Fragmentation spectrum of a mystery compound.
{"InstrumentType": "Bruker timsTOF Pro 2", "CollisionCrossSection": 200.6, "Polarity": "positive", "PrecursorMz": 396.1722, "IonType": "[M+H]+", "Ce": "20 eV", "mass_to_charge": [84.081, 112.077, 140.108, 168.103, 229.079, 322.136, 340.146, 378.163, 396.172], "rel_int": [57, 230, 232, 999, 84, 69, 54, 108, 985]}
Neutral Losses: H2O (water) to 378.163; C3H6O2 (C3H6O2 (methyl acetate or propionic acid)) to 322.136
Formula: C22H22FN3O3
Groups: amide, benzene ring, piperidine, aryl fluoride
Smiles: CCC(=O)N1CCCC(C(=O)Nc2ccc3nc(-c4ccc(F)cc4)oc3c2)C1
